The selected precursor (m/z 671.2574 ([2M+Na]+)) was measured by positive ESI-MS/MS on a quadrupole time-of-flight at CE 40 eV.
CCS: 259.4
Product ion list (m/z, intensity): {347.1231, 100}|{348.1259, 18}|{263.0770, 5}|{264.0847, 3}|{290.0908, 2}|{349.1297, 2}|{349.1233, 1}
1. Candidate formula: C16H16N6O2
2. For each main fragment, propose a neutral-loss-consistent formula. 347.1231 C16H16N6NaO2+
3. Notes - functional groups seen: amide, benzene ring, pyridine
4. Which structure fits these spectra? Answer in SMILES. c1ccccc1Oc1ccnc(C(=O)NC(C)c2nnnn2C)c1
